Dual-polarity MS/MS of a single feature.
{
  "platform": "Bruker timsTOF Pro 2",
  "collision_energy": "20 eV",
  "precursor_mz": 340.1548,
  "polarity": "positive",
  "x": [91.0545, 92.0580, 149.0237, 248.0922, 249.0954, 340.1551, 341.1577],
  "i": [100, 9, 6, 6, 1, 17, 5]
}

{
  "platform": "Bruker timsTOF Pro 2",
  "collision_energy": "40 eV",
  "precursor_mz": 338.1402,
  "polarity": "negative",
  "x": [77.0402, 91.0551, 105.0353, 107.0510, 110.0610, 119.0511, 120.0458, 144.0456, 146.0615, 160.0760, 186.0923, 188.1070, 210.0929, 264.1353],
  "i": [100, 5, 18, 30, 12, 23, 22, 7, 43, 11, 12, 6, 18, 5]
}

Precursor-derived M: 339.1475 from 340.1548 as [M+H]+; 339.1475 from 338.1402 as [M-H]-.
1. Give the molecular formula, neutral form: C20H21NO4
2. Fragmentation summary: from the [M-H]- precursor, 146.0615 C9H8NO-, 120.0458 C7H6NO-, 119.0511 C8H7O-, 107.0510 C7H7O-, 77.0402 C6H5-
3. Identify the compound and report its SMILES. O=C(O)c1ccc(C(=O)N2CCC(COCc3ccccc3)C2)cc1
